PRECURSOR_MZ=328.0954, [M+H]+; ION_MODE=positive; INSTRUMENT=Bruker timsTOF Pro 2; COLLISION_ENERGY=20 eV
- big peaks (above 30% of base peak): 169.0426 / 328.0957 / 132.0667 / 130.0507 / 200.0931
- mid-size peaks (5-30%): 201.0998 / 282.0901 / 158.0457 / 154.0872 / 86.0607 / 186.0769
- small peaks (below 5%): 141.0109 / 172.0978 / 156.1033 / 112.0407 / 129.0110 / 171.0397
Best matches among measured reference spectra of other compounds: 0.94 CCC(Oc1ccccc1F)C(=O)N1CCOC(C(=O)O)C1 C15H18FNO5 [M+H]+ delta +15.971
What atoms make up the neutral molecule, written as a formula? C15H18ClNO5
Annotate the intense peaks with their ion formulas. 201.0998 C9H15NO4+; 200.0931 C9H14NO4+; 169.0426 C9H10ClO+; 132.0667 C5H10NO3+; 130.0507 C5H8NO3+
Predicted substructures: carboxylic acid, amide, benzene ring, morpholine, aryl chloride
Assigned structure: CCC(Oc1ccccc1Cl)C(=O)N1CCOC(C(=O)O)C1
Which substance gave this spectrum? 4-[2-(2-chlorophenoxy)butanoyl]morpholine-2-carboxylic acid
